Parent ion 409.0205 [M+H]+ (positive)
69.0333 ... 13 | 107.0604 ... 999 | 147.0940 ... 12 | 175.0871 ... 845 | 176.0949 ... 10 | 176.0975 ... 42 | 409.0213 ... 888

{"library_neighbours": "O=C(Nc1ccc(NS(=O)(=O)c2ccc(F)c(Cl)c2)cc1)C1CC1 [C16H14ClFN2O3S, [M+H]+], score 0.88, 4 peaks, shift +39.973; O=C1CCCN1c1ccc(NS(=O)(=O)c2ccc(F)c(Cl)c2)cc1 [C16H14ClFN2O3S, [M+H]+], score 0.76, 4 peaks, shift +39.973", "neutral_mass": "408.0143", "formula": "C17H17BrN2O3S", "precursor_ion": "C17H18BrN2O3S+", "groups": "amide; aniline nitrogen; sulfonamide; benzene ring; aryl bromide", "smiles": "C1CC1C(=O)Nc1ccc(NS(=O)(=O)c2cc(Br)ccc2C)cc1", "instrument": "Bruker timsTOF Pro 2", "collision_energy": "20 eV", "ccs": "191.2"}
